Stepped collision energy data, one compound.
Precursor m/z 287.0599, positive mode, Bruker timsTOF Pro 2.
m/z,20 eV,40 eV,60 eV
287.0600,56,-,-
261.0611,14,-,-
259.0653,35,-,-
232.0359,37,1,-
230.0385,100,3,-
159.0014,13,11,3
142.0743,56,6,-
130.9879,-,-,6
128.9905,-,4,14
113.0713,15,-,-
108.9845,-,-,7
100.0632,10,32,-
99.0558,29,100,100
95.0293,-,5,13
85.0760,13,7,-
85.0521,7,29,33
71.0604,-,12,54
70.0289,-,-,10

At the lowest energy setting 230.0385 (C10H10ClFNO2+) is the base peak; at the highest, 99.0558 (C4H7N2O+) is.
- PRECURSOR_TYPE: [M+H]+
- Annotated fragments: 259.0653 C11H13ClFN2O2+; 230.0385 C10H10ClFNO2+; 159.0014 C7H5ClFO+; 142.0743 C6H10N2O2+; 128.9905 C6H3ClF+; 113.0713 C5H9N2O+; 100.0632 C4H8N2O+; 99.0558 C4H7N2O+
- Which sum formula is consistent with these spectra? C12H12ClFN2O3
- Propose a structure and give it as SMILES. O=C1CN(C(=O)COc2ccc(F)cc2Cl)CCN1
- So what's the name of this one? 4-[2-(2-chloro-4-fluorophenoxy)acetyl]piperazin-2-one
